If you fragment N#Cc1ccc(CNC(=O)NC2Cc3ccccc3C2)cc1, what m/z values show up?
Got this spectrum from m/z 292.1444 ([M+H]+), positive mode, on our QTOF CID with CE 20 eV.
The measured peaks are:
strong (>30%): 292.146 [C18H18N3O+] 176.083 [C9H10N3O+] 117.071 [C9H9+]
medium (5-30%): 134.097 [C9H12N+] 133.077 [C8H9N2+] 116.050 [C8H6N+]
weak (<5%): 115.055 [C9H7+]
